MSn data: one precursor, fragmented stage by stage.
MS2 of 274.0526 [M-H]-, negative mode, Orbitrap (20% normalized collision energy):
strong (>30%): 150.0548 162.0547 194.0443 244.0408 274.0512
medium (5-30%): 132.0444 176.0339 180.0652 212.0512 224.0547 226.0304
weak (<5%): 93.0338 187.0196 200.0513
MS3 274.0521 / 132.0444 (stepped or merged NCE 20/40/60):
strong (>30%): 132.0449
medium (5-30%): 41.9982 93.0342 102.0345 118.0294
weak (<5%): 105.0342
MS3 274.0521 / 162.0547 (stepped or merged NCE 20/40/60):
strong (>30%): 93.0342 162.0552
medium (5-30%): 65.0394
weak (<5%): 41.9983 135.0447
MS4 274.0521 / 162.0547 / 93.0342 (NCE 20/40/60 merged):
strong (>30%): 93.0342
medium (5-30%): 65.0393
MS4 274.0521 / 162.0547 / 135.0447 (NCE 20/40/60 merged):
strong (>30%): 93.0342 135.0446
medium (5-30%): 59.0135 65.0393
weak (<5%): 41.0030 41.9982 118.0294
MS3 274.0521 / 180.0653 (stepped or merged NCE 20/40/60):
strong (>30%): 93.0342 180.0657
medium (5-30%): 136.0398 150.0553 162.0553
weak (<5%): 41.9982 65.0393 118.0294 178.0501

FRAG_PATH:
C11H10F2NO5-, minus C2F2O2 gives C9H10NO3-
1. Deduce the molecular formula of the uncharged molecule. C11H11F2NO5
2. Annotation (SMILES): C(F)(F)Oc1ccccc1C(=O)NC(CO)C(=O)O
